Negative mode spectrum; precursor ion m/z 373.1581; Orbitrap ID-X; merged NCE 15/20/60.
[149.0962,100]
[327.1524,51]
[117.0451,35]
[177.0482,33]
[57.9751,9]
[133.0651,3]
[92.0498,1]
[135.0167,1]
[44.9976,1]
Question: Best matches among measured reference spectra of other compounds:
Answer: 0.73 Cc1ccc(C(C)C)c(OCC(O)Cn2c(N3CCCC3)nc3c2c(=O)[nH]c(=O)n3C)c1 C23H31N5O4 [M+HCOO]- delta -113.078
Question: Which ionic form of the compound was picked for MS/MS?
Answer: [M+HCOO]-
Question: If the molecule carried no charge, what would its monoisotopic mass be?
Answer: 328.1609
Question: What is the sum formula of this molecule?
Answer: C19H24N2OS
Question: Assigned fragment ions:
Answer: 327.1524 C19H23N2OS-, 177.0482 C9H9N2S-, 149.0962 C10H13O-, 57.9751 CNS-
Question: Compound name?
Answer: 1-[2-(4-tert-butylphenoxy)ethyl]-3-phenylthiourea
Question: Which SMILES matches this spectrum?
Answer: CC(C)(C)c1ccc(OCCNC(=S)Nc2ccccc2)cc1
